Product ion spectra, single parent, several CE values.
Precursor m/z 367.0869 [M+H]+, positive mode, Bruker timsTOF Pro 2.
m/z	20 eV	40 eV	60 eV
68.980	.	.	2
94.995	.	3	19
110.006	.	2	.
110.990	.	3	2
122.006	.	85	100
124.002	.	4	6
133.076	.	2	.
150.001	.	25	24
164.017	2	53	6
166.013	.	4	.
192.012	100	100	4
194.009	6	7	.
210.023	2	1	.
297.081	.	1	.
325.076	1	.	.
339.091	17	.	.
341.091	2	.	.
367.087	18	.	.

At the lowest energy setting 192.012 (C9H6NO2S+) is the base peak; at the highest, 122.006 (C6H4NS+) is.
- Fragment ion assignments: 339.091 C17H15N4O2S+, 192.012 C9H6NO2S+, 164.017 C8H6NOS+, 150.001 C7H4NOS+, 122.006 C6H4NS+
- So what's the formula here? C18H14N4O3S
- Compound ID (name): 5-methyl-N-[2-methyl-5-(1,3,4-oxadiazol-2-yl)phenyl]-2-(thiophen-2-yl)-1,3-oxazole-4-carboxamide
- Resolved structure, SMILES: Cc1ccc(-c2nnco2)cc1NC(=O)c1nc(-c2cccs2)oc1C
